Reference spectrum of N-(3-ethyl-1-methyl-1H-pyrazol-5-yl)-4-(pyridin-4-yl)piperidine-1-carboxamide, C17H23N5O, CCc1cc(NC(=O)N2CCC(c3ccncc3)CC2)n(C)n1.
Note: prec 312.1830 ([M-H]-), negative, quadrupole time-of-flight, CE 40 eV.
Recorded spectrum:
major (30-100%) at m/z 159.093 [C10H11N2-],78.036 [C5H4N-],161.109 [C10H13N2-],150.067 [C7H8N3O-],132.081 [C9H10N-].
moderate (5-30%) at m/z 106.067 [C7H8N-],135.044 [C6H5N3O-],312.183 [C17H22N5O-].
Collision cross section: 186.4
